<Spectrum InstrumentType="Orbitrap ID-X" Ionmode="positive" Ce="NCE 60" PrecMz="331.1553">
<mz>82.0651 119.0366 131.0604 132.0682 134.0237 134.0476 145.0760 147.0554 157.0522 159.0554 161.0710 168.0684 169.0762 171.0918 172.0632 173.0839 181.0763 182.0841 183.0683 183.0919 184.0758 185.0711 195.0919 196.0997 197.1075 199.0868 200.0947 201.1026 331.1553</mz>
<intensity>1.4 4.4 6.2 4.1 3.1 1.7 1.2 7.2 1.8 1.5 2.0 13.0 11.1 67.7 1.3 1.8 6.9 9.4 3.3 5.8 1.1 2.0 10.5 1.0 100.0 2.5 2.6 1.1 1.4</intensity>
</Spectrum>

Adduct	[M+H]+
Candidate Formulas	C20H18N4O (-0.1 ppm), C11H24ClFN4O4 (+3.1 ppm), C8H21F2N8O2P (-3.9 ppm), C17H24F2O2S (+4.6 ppm); 26 CHNOPSFCl formulas within 5 ppm
Formula	C20H18N4O
Fragments	197.1075 C13H13N2+, 171.0918 C11H11N2+, 168.0684 C11H8N2+
Groups	pyridine; piperidine; furan
Name	2-(1-{furo[3,2-c]pyridin-4-yl}piperidin-4-yl)-1,8-naphthyridine
Smiles	c1cnc2nc(C3CCN(c4nccc5occc45)CC3)ccc2c1
